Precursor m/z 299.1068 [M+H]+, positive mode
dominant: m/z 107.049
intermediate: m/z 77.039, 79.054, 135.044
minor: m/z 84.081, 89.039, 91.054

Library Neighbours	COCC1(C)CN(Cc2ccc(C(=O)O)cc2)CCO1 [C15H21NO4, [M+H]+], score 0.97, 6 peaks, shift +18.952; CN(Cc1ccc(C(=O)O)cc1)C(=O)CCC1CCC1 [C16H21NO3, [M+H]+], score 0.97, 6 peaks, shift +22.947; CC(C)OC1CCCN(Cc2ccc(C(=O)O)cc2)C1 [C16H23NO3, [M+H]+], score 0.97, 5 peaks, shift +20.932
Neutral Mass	298.0987
Formula	C13H18N2O4S
Smiles	CC1CCN(S(=O)(=O)NCc2ccc(C(=O)O)cc2)C1
Instrument	Bruker timsTOF Pro 2
Collision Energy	60 eV
Ccs	161.4
